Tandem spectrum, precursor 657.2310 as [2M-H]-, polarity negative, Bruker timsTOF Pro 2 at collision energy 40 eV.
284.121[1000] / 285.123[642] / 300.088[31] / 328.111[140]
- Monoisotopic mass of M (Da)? 329.1176
- Molecular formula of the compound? C17H16FN3O3
- Interpreted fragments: 284.121 C16H15FN3O-
- Report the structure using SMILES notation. Cc1ncc(C(=O)N2CCc3cc(F)c(C(=O)O)cc3C2)c(C)n1
